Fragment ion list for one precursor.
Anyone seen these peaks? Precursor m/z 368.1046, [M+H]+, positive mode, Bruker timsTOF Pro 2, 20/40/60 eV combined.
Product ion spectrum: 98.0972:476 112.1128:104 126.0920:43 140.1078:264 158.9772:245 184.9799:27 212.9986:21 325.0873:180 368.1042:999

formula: C16H19Cl2N5O
smiles: CC1CCCCN1C(=O)Cn1nnc(Cc2ccc(Cl)c(Cl)c2)n1
name: 2-{5-[(3,4-dichlorophenyl)methyl]-2H-1,2,3,4-tetrazol-2-yl}-1-(2-methylpiperidin-1-yl)ethan-1-one
